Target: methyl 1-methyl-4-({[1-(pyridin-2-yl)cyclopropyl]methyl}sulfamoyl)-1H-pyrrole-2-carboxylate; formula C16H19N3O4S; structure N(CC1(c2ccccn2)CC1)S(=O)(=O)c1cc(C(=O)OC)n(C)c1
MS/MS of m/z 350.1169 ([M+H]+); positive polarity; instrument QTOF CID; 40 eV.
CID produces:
big peaks [above 30% of base peak]: 117.058 [C8H7N+], 132.081 [C9H10N+]
mid-size peaks [5-30%]: 130.066 [C9H8N+], 154.050
small peaks [below 5%]: 131.073 [C9H9N+], 147.093 [C9H11N2+], 202.018 [C7H8NO4S+], 211.054 [C9H11N2O2S+]
CCS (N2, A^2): 183.0
